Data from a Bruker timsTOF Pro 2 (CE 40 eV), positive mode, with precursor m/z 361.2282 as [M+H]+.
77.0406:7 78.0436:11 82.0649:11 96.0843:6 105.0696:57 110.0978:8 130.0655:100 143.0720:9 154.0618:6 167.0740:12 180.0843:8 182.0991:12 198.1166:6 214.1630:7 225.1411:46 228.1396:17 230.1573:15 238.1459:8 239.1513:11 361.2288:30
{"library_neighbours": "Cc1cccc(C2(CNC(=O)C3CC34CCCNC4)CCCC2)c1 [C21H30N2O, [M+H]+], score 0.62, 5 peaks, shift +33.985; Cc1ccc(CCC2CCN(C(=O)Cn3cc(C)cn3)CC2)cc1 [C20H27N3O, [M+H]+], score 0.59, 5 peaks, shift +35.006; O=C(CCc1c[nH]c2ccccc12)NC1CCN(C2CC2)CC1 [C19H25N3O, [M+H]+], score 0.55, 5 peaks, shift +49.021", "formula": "C24H28N2O", "smiles": "CC(c1ccccc1)C(O)CN1CCC(c2ccnc3ccccc23)CC1"}
